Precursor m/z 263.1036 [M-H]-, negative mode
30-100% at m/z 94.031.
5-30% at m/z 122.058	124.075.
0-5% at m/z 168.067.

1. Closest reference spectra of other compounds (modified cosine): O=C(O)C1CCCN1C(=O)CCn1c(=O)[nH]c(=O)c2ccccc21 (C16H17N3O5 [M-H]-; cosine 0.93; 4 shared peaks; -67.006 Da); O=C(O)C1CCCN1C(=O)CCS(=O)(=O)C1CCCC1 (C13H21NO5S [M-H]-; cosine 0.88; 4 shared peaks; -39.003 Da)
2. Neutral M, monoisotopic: 264.1110
3. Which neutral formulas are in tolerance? C13H16N2O4 (-0.5 ppm), C16H15F3 (-6.5 ppm), C11H13FN6O (-9.9 ppm); 18 CHNOPSFCl formulas within 10 ppm
4. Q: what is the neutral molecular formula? C13H16N2O4
5. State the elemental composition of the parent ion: C13H15N2O4-
6. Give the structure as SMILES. O=C(O)C1CCCN1C(=O)CCn1ccccc1=O
7. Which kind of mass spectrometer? Bruker timsTOF Pro 2
8. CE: 40 eV
9. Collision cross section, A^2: 159.7
